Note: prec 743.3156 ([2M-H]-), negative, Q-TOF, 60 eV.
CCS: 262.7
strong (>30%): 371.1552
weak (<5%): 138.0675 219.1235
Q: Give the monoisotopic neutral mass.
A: 372.1620
Q: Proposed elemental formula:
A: C19H24N4O2S
Q: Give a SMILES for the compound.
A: CSc1ccc(C(=O)N2CCCC(c3n[nH]cc3C(=O)N(C)C)C2)cc1
Q: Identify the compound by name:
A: N,N-dimethyl-3-{1-[4-(methylsulfanyl)benzoyl]piperidin-3-yl}-1H-pyrazole-4-carboxamide
